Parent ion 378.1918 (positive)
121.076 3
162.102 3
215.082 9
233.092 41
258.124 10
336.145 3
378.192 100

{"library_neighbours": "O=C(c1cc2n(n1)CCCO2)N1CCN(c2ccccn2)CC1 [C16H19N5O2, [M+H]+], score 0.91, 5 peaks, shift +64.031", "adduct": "[M+H]+", "neutral_mass": "377.1852", "formula": "C21H23N5O2", "precursor_ion": "C21H24N5O2+", "smiles": "CC(C)n1nc(C(=O)N2CCN(c3ccccn3)CC2)c2ccccc2c1=O", "instrument": "Orbitrap ID-X", "collision_energy": "20% (normalized)"}
